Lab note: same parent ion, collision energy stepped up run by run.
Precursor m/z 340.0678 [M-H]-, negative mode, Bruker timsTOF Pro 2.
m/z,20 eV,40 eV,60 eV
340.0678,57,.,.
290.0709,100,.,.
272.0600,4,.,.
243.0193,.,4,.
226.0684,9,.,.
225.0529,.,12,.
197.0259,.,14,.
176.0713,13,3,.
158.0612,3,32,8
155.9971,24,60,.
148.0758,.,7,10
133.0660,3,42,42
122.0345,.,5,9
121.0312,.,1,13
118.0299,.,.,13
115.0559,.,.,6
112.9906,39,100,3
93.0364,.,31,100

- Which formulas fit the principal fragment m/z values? 290.0709 C14H13ClN3O2-, 176.0713 C10H10NO2-, 158.0612 C10H8NO-, 155.9971 C5H3ClN3O-, 133.0660 C9H9O-, 112.9906 C4H2ClN2-
- Best-fit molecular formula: C15H14ClF2N3O2
- Connectivity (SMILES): CCC(NC(=O)c1ncncc1Cl)c1ccccc1OC(F)F
